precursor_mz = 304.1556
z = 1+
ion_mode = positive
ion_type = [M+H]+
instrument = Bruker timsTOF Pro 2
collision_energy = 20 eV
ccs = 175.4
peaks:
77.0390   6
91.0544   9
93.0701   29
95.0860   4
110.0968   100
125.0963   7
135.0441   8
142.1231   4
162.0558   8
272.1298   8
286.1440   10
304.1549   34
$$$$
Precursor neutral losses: H2O (water) to 286.1440. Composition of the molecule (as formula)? C17H21NO4. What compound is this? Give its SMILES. COC1CC(NC(=O)Cc2cccc(C(=O)O)c2)C12CCC2.
